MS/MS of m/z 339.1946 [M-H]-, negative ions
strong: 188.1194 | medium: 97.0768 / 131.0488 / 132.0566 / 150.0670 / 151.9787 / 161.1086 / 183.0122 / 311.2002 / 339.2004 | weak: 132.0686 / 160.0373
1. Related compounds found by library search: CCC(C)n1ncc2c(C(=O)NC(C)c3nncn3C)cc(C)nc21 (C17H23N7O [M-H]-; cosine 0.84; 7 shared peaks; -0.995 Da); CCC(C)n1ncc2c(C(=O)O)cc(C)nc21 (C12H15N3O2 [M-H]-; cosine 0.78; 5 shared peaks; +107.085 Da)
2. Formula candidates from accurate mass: C10H26ClFN10 (+1.3 ppm), C18H24N6O (+2.1 ppm), C17H34ClFOS (+4.7 ppm), C23H26F2 (+4.8 ppm); 17 CHNOPSFCl formulas within 5 ppm
3. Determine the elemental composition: C18H24N6O
4. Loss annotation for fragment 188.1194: C7H9N3O
5. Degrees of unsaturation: 10
6. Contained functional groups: amide, pyridine, pyrazole
7. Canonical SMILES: CCC(C)n1ncc2c(C(=O)Nc3c(C)nn(C)c3C)cc(C)nc21
8. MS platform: Orbitrap ID-X
9. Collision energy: NCE 45
